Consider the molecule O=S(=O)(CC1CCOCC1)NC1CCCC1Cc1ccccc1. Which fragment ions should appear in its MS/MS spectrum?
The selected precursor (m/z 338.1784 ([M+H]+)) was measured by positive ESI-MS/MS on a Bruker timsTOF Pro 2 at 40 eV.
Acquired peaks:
strong (>30%): 91.0544
medium (5-30%): 81.0700 117.0695 163.0430
weak (<5%): 79.0547 99.0805 159.1173
